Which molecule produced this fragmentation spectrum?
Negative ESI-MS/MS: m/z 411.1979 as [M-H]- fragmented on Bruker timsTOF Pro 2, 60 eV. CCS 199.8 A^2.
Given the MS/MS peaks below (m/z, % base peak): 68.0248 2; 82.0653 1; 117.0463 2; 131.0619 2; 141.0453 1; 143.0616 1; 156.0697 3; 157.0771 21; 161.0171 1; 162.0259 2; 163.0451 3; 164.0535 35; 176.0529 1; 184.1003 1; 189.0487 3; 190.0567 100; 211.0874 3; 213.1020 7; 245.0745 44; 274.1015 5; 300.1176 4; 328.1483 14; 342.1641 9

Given [M-H]-, one obtains M = 411.1979 + 1.0073 = 412.2052 Da.
Mass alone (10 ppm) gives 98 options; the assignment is C21H28N6OS, error +1.6 ppm, RDBE 11.
Fragment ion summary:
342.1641 C19H24N3OS-, loss of C2H3N3
328.1483 C18H22N3OS-, loss of C3H5N3
245.0745 C13H13N2OS-, loss of C8H14N4
190.0567 C10H10N2S-, loss of C11H17N4O
164.0535 C9H10NS-, loss of C12H17N5O
Candidate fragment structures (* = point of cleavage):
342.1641 *CC1CCCCN1CCC(=O)Nc1sc2c(c1C#N)CCCCC2
328.1483 *C1CCCCN1CCC(=O)Nc1sc2c(c1C#N)CCCCC2
245.0745 *CCC(=O)Nc1sc2c(c1C#N)CCCCC2
190.0567 *Nc1sc2c(c1C#N)CCCCC2
Correct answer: N#Cc1c(NC(=O)CCN2CCCCC2Cn2ccnn2)sc2c1CCCCC2 with formula C21H28N6OS
